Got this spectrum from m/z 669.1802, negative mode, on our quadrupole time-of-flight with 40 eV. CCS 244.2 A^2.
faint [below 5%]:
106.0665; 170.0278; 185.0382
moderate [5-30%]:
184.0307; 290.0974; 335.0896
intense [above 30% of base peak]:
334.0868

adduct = [2M-H]-
formula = C15H17N3O4S
fragments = 334.0868 C15H16N3O4S-; 170.0278 C7H8NO2S-
smiles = CN(c1ccc(C(=O)O)cc1)S(=O)(=O)c1cnc2n1CCCC2
